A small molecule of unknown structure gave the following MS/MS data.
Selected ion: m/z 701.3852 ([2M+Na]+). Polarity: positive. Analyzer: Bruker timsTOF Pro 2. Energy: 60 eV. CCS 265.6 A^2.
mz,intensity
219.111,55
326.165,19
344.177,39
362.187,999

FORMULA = C17H29N3O2S
SMILES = CCC(CC)n1ncc(C(=O)N2CCS(=O)C(C)(C)CC2)c1C
